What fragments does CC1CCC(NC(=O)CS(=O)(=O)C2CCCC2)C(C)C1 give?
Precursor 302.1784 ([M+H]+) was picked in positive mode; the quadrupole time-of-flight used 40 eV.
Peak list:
**small peaks** 106.981 [C2H3O3S+]	170.155 [C10H20NO+]	192.069 [C7H14NO3S+]
**mid-size peaks** 69.071 [C5H9+]	95.086 [C7H11+]
**big peaks** 105.997 [C2H4NO2S+]	111.118 [C8H15+]	124.007 [C2H6NO3S+]
